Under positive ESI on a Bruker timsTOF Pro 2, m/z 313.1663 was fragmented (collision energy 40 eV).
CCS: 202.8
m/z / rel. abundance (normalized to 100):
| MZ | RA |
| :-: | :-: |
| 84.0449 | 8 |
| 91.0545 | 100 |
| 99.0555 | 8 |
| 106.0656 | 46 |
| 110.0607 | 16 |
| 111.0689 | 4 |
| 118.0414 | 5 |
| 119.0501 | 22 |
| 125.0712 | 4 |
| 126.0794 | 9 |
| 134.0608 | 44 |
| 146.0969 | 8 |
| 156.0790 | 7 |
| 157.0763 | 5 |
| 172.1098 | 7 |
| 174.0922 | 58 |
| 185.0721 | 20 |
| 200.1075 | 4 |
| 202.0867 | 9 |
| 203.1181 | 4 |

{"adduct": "[M+H]+", "neutral_mass": "312.1586", "precursor_ion": "C17H21N4O2+", "fragments": "174.0922 C11H12NO+; 134.0608 C8H8NO+; 119.0501 C8H7O+; 106.0656 C7H8N+; 91.0545 C7H7+", "diagnostic_ions": "91.0545 = benzyl/tropylium", "formula": "C17H20N4O2", "rdbe": "10", "groups": "amide, lactam, benzene ring, imidazole", "smiles": "CC1NC(=O)CCC1NC(=O)c1ccc(Cn2ccnc2)cc1", "name": "4-[(1H-imidazol-1-yl)methyl]-N-(2-methyl-6-oxopiperidin-3-yl)benzamide"}
